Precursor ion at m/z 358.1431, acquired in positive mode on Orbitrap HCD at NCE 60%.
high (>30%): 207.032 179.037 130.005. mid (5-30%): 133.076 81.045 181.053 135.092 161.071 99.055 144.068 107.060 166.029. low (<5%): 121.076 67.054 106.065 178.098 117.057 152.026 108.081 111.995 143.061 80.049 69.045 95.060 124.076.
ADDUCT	[M+H]+
FORMULA	C18H20ClN5O
GROUPS	amide, pyridine, piperidine, imidazole, pyrazole, aryl chloride
SMILES	CCc1nc2ccc(Cl)cn2c1C(=O)N1CCCC(c2ccn[nH]2)C1
NAME	1-{6-chloro-2-ethylimidazo[1,2-a]pyridine-3-carbonyl}-3-(1H-pyrazol-5-yl)piperidine
